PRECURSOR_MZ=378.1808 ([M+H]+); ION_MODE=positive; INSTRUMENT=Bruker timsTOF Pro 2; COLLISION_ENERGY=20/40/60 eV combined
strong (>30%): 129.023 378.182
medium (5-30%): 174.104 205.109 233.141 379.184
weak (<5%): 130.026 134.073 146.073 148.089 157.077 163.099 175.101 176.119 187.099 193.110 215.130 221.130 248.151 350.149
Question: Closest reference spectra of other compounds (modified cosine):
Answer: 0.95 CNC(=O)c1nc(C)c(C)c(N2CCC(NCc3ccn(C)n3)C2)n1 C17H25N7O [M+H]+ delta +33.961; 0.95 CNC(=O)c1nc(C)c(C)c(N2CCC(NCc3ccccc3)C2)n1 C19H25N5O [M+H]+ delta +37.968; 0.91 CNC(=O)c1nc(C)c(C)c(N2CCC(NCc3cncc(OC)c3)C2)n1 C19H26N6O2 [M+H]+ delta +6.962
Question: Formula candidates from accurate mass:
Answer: C17H24ClN7O (+1.2 ppm), C15H28FN5OS2 (+4.2 ppm), C12H24ClF4N7 (+4.6 ppm), C13H30F2N3O3PS (+5.7 ppm); 71 CHNOPSFCl formulas within 10 ppm
Question: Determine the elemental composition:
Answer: C17H24ClN7O
Question: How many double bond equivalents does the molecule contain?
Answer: 9
Question: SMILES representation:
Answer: CNC(=O)c1nc(C)c(C)c(N2CCC(NCc3nn(C)cc3Cl)C2)n1
